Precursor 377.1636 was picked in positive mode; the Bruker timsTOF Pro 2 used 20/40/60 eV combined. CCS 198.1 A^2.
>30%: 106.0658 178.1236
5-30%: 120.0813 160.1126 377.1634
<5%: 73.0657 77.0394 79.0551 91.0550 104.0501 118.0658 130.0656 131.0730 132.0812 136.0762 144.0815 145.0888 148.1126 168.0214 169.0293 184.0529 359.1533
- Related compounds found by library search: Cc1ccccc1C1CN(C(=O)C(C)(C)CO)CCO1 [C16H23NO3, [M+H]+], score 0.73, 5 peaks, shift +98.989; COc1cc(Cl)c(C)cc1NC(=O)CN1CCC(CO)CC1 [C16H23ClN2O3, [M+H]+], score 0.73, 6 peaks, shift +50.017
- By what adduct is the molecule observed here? [M+H]+
- Exact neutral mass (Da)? 376.1554
- Molecular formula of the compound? C20H25ClN2O3
- Formula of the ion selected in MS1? C20H26ClN2O3+
- Deduced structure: CCC(O)CN(CC(=O)Nc1cc(C)c(Cl)cc1OC)c1ccccc1
